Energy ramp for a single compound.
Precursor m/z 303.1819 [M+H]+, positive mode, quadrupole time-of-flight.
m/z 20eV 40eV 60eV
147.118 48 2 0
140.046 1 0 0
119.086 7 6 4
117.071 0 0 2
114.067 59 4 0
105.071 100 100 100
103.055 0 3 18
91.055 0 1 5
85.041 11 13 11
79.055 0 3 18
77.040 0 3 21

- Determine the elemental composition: C16H22N4O2
- Compound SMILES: Cc1noc(CNC(=O)NCc2ccccc2CC(C)C)n1
